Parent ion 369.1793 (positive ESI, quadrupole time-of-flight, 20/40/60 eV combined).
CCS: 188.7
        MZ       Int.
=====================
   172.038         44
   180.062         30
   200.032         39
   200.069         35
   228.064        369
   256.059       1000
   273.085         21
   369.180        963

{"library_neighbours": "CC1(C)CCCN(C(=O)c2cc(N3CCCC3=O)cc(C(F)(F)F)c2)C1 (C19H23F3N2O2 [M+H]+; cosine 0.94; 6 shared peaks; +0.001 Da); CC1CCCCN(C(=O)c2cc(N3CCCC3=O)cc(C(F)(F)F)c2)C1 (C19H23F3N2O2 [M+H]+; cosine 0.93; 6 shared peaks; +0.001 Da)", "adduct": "[M+H]+", "candidate_formulas": "C16H24F4N2O3 (-0.8 ppm), C19H23F3N2O2 (+2.3 ppm), C21H24N2O4 (-4.3 ppm); 68 CHNOPSFCl formulas within 10 ppm", "formula": "C19H23F3N2O2", "fragments": "256.059 C12H9F3NO2+; 228.064 C11H9F3NO+; 172.038 C8H5F3N+", "groups": "amide; lactam; benzene ring; piperidine; trifluoromethyl", "smiles": "CC1CCCC(C)N1C(=O)c1cc(N2CCCC2=O)cc(C(F)(F)F)c1", "name": "1-{3-[(2R,6S)-2,6-dimethylpiperidine-1-carbonyl]-5-(trifluoromethyl)phenyl}pyrrolidin-2-one"}
